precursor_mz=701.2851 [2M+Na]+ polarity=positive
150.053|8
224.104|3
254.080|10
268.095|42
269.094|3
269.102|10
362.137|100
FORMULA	C20H21NO4
FRAGMENTS	362.137 C20H21NNaO4+, 268.095 C14H15NNaO3+, 254.080 C13H13NNaO3+, 224.104 C13H15NNaO+, 150.053 C6H9NNaO2+
RDBE	11
GROUPS	carboxylic acid, amide, benzene ring, piperidine
SMILES	O=C(O)C1CCCN(C(=O)c2ccccc2COc2ccccc2)C1
INSTRUMENT	Bruker timsTOF Pro 2
COLLISION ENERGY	60 eV
CCS	250.1
